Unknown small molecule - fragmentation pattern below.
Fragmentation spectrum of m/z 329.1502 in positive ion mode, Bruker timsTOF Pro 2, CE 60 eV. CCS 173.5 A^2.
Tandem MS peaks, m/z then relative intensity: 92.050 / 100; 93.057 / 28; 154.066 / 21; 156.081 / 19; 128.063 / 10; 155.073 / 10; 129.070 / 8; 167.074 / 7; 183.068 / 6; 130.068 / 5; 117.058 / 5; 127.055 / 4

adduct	[M+H]+
formula	C18H20N2O4
smiles	CCCC(NC(=O)c1cccc(OCc2cccnc2)c1)C(=O)O
